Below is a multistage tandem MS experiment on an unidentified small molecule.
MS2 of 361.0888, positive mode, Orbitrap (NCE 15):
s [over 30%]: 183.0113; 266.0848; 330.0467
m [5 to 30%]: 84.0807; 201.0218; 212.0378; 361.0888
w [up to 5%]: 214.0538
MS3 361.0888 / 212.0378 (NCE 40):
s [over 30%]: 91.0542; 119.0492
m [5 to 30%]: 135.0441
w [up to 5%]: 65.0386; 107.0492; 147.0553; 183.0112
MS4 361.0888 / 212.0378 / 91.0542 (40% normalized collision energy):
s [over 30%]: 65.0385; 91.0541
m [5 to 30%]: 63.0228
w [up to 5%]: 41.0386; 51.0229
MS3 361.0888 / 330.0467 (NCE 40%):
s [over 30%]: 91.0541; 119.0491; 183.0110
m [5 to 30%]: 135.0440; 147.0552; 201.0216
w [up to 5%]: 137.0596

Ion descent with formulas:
C14H21N2O5S2+, minus C5H11NO2S gives C9H10NO3S+, minus C2H3NO3S gives C7H7+
C14H21N2O5S2+, minus CH5N gives C13H16NO5S2+
Adduct: [M+H]+
Formula: C14H20N2O5S2
Smiles: CNS(=O)(=O)C1CCN(S(=O)(=O)c2cccc3c2OCC3)CC1
